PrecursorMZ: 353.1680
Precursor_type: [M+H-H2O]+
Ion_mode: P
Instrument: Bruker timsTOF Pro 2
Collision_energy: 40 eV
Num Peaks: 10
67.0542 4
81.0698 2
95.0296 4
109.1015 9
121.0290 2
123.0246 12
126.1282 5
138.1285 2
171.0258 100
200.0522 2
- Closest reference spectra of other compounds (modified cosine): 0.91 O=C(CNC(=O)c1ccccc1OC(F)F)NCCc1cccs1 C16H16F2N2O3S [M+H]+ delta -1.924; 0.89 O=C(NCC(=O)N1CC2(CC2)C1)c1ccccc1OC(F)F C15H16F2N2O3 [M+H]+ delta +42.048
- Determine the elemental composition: C18H24F2N2O4
- Major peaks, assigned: 171.0258 C8H5F2O2+; 123.0246 C7H4FO+; 109.1015 C8H13+
- SMILES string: O=C(CNC(=O)c1ccccc1OC(F)F)NCC1(O)CCCCCC1
- Assigned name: 2-{[2-(difluoromethoxy)phenyl]formamido}-N-[(1-hydroxycycloheptyl)methyl]acetamide
